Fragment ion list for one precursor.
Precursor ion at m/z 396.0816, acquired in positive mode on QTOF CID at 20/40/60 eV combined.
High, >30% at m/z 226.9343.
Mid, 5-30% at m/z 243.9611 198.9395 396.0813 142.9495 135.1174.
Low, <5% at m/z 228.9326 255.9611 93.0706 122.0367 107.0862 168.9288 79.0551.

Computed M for [M+H]+: 396.0816 - 1.0073 = 395.0743
The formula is C18H22BrNO4 (+2.8 ppm, RDBE 8).
Fragments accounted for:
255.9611 C9H7BrNO3+, loss of C9H16O
243.9611 C8H7BrNO3+, loss of C10H16O
226.9343 C8H4BrO3+, loss of C10H19NO
198.9395 C7H4BrO2+, loss of C11H19NO2
142.9495 C5H4Br+, loss of C13H19NO4
135.1174 C10H15+, loss of C8H8BrNO4
Q: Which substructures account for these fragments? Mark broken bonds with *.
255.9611 *CNC(=O)c1cc2c(cc1Br)OCO2
243.9611 *NC(=O)c1cc2c(cc1Br)OCO2
226.9343 *C(=O)c1cc2c(cc1Br)OCO2
198.9395 *c1cc2c(cc1Br)OCO2
Identified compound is 6-bromo-N-{[1-(oxan-2-yl)cyclobutyl]methyl}-1,3-dioxaindane-5-carboxamide; C18H22BrNO4; O=C(NCC1(C2CCCCO2)CCC1)c1cc2c(cc1Br)OCO2
